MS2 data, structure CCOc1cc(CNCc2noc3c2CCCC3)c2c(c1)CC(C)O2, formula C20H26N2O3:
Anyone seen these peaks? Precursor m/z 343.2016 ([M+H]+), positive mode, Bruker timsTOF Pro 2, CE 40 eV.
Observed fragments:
m/z 91.055 (I=7) (C7H7+)
m/z 107.049 (I=5) (C7H7O+)
m/z 107.086 (I=9) (C8H11+)
m/z 117.070 (I=13) (C9H9+)
m/z 135.081 (I=91) (C9H11O+)
m/z 145.065 (I=11) (C10H9O+)
m/z 163.076 (I=60) (C10H11O2+)
m/z 191.107 (I=100) (C12H15O2+)
Ion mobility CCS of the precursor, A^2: 191.6
